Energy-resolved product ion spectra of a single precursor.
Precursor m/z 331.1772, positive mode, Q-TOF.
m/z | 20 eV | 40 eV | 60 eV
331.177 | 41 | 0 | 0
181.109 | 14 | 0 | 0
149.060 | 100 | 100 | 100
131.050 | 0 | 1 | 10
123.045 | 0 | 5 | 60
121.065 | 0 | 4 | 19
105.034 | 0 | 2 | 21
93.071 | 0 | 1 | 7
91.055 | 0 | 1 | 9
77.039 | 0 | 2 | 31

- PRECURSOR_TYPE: [M+H]+
- Label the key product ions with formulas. 181.109 C8H13N4O+, 149.060 C9H9O2+, 123.045 C7H7O2+, 121.065 C8H9O+, 105.034 C7H5O+, 77.039 C6H5+
- Empirical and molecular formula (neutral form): C17H22N4O3
- Predicted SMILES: COC1CC(c2nc(C)n[nH]2)N(Cc2ccc3c(c2)OCCO3)C1
